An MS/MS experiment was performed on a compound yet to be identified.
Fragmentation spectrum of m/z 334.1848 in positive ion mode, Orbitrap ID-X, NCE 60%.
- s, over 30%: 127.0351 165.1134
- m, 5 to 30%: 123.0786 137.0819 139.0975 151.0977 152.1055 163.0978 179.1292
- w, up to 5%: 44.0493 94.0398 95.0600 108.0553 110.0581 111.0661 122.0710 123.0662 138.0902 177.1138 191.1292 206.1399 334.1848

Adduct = [M+H]+
Formula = C17H21F2N5
Rdbe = 9
Smiles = C1CN(c2ccnc(NCC)n2)CCN1Cc1ccc(F)cc1F
